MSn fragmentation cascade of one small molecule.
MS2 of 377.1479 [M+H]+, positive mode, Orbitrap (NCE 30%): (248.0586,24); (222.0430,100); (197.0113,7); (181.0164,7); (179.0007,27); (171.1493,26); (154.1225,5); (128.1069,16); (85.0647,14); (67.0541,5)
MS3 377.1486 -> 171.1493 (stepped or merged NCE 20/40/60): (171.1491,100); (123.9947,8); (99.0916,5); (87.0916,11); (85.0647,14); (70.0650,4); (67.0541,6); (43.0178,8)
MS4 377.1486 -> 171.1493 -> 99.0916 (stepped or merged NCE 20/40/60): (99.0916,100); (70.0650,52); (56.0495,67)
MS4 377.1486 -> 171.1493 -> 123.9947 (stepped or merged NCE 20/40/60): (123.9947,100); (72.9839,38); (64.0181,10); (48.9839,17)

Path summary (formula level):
C17H22ClN6O2+ -(C8H3ClN4O)-> C9H19N2O+ -(C4H8O)-> C5H11N2+
Neutral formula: C17H21ClN6O2. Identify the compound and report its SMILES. O=C(c1cc(Cl)ccc1-n1cnnn1)N1CCN(CC2CCCO2)CC1.
